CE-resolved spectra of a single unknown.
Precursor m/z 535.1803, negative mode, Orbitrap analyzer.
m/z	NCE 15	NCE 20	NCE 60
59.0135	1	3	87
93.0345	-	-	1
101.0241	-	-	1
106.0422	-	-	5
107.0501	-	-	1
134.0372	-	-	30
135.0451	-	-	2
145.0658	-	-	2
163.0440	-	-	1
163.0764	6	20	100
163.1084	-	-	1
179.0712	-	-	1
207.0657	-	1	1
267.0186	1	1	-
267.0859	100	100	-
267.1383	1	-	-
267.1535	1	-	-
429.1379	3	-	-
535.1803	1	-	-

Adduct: [M-H]-
Formula: C26H32O12
Smiles: CC(=O)OC(C)C(O)(Cc1ccc(O)cc1)C(=O)OCc1ccc(OC2OC(CO)C(O)C(O)C2O)cc1
